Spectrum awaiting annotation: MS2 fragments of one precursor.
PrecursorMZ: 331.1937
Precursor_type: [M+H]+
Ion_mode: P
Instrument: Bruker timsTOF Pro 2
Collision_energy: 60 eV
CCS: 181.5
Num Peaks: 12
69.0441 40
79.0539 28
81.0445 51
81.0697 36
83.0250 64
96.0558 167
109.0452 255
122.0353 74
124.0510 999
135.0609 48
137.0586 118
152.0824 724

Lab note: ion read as [M+H]+, so M = 331.1937 - 1.0073 = 330.1864 Da.
Got 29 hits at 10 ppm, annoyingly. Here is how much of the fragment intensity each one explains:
C15H24F2N4O2 -0.9 ppm, 95%
C18H23FN4O +2.5 ppm, 93%
C10H22N10O3 -3.7 ppm, 80%
C15H27FN4OS -7.7 ppm, 93%
The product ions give C18H23FN4O and C15H24F2N4O2 the same support; formula: C18H23FN4O (+2.5 ppm, RDBE 9).
Annotated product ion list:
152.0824 C7H10N3O+, loss of C11H14FN
137.0586 C6H7N3O+, loss of C12H17FN
124.0510 C5H6N3O+, loss of C13H18FN
122.0353 C5H4N3O+, loss of C13H20FN
109.0452 C7H6F+, loss of C11H18N4O; fluorobenzyl
96.0558 C4H6N3+, loss of C14H18FNO
83.0250 C3H3N2O+, loss of C15H21FN2
The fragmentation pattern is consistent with CCc1cc(NC(=O)N2CCC(Cc3ccc(F)cc3)C2)n(C)n1, formula C18H23FN4O.
